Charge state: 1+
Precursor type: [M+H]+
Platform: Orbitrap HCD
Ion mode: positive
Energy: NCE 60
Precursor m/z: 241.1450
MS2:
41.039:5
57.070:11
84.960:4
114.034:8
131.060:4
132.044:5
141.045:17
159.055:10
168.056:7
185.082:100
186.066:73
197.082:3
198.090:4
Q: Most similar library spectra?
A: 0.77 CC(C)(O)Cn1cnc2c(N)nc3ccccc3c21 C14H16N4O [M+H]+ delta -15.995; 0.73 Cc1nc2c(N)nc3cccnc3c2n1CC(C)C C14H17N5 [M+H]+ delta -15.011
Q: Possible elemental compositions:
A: C14H16N4 (+0.9 ppm), C10H21FO5 (+1.8 ppm), C6H20N6O2S (+3.7 ppm); 4 CHNOPSFCl formulas within 5 ppm
Q: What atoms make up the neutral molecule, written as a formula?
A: C14H16N4
Q: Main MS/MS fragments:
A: 198.090 C11H10N4+; 185.082 C10H9N4+; 168.056 C10H6N3+; 57.070 C4H9+; 41.039 C3H5+
Q: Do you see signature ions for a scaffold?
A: 57.070 = butyl cation
Q: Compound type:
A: Organoheterocyclic compounds > Quinolines and derivatives > Imidazoquinolines
Q: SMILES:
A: CC(C)Cn1cnc2c(N)nc3ccccc3c21
Q: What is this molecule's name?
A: Imiquimod
